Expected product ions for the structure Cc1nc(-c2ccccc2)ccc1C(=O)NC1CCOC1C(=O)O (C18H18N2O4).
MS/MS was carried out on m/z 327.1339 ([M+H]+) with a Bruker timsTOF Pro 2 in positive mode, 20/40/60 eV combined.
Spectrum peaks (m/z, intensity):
strong (>30%): 168.081 [C12H10N+] 196.077 [C13H10NO+] 327.135 [C18H19N2O4+]
medium (5-30%): 141.071 167.074 [C12H9N+] 281.129 [C17H17N2O2+] 299.139 [C17H19N2O3+]
weak (<5%): 115.055 195.092 [C13H11N2+] 198.088 214.089 269.129 [C16H17N2O2+]
Ion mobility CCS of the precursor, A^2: 181.3
